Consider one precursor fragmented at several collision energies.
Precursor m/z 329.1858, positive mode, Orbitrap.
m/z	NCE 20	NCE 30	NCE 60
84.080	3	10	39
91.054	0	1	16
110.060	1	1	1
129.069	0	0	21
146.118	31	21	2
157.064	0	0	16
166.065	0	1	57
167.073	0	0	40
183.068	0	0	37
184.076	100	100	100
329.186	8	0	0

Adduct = [M+H]+
Formula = C19H24N2O3
Smiles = O=C(c1c[nH]cc1Cc1ccccc1)N1CCC(OCCO)CC1
